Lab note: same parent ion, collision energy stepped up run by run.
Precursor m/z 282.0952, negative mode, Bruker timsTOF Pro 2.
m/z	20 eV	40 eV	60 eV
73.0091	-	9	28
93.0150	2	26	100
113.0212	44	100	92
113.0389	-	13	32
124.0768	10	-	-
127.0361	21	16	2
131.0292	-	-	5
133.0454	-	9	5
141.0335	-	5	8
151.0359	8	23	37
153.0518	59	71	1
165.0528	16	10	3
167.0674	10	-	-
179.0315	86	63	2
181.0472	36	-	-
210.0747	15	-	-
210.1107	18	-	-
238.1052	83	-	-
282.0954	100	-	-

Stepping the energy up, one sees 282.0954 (C14H14F2NO3-) lose its lead to 93.0150 (C6H2F-).
Note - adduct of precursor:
[M-H]-
Product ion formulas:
238.1052 C13H14F2NO-; 210.1107 C12H14F2N-; 210.0747 C11H10F2NO-; 181.0472 C10H7F2O-; 179.0315 C10H5F2O-; 165.0528 C10H7F2-; 153.0518 C9H7F2-; 151.0359 C9H5F2-
So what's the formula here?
C14H15F2NO3
What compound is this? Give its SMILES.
OC(=O)CN(CC)C(=O)C1CC1c1ccc(F)c(F)c1
